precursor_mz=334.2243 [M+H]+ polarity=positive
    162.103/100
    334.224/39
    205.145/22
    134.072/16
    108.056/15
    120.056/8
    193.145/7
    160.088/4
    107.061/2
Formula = C17H27N5O2
Rdbe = 7
Groups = amide, tertiary amine, piperidine, morpholine
Smiles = CN(CCC(=O)N1CCOCC1)C1CCCN(c2cccnn2)C1
Instrument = Bruker timsTOF Pro 2
Collision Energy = 20/40/60 eV combined
Ccs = 175.2
